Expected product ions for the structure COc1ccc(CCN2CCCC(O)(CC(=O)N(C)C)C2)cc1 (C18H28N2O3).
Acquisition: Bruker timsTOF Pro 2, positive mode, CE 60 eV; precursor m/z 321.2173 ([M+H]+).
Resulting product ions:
72.0446:6 77.0387:39 79.0543:47 91.0544:17 96.0811:3 103.0545:49 105.0702:100 119.0496:4 120.0573:25 135.0811:84
Ion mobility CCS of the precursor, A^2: 176.6
